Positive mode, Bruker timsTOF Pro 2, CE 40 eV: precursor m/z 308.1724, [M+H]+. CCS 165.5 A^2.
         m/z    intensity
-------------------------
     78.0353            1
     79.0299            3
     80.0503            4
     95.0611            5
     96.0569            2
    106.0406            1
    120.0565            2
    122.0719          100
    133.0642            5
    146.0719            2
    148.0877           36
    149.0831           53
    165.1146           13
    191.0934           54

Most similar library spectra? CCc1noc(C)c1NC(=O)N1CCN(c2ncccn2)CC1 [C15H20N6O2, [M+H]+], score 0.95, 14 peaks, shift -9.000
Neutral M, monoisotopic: 307.1644
Formulas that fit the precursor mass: C14H21N5O3 (+2.2 ppm), C13H26ClN3O3 (-3.7 ppm), C9H22ClN9O (+5.0 ppm); 14 CHNOPSFCl formulas within 10 ppm
Which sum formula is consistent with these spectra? C14H21N5O3
MS2 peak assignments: 191.0934 C9H11N4O+; 149.0831 C7H9N4+; 122.0719 C6H8N3+
Sum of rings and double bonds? 7
What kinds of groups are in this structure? carboxylic acid; urea; piperazine; pyrimidine
Inferred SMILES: CCC(CNC(=O)N1CCN(c2ncccn2)CC1)C(=O)O
